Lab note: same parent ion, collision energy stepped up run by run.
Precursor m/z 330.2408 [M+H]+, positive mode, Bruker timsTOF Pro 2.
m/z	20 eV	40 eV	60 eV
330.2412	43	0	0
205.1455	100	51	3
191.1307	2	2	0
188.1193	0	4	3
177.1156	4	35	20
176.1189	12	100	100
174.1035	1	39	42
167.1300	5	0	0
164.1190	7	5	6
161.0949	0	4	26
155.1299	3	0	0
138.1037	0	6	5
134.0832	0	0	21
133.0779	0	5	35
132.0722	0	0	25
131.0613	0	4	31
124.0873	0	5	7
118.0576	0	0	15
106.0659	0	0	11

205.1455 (C11H17N4+) dominates at low energy and 176.1189 (C10H14N3+) at high energy.
{"fragments": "205.1455 C11H17N4+; 177.1156 C9H13N4+; 176.1189 C10H14N3+; 174.1035 C10H12N3+; 161.0949 C9H11N3+; 134.0832 C8H10N2+; 133.0779 C8H9N2+; 131.0613 C8H7N2+", "formula": "C17H27N7", "smiles": "CC(C)c1nnc(CN2CCCC2c2ccc(N(C)C)nn2)n1C", "name": "N,N-dimethyl-6-(1-{[4-methyl-5-(propan-2-yl)-4H-1,2,4-triazol-3-yl]methyl}pyrrolidin-2-yl)pyridazin-3-amine"}
